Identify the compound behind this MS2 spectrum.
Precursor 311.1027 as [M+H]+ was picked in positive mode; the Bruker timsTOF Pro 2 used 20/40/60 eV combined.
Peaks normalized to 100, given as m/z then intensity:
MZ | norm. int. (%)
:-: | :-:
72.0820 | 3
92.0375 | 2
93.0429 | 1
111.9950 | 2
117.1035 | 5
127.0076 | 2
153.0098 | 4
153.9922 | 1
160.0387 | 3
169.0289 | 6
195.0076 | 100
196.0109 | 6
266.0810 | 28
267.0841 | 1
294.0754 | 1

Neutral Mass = 310.0945
Precursor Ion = C12H16ClN6O2+
Fragments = 266.0810 C11H13ClN5O+, 195.0076 C7H4ClN4O+, 117.1035 C5H13N2O+
Neutral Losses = CH3NO (formamide (or NH3 + CO)) to 266.0810
Diagnostic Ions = 72.0820 = valine immonium
Formula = C12H15ClN6O2
Rdbe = 8
Groups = amide, urea, pyridine, aryl chloride
Name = (2R)-2-[({7-chloro-[1,2,4]triazolo[1,5-a]pyridin-2-yl}carbamoyl)amino]-3-methylbutanamide
Smiles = Clc1ccn2nc(NC(=O)NC(C(N)=O)C(C)C)nc2c1
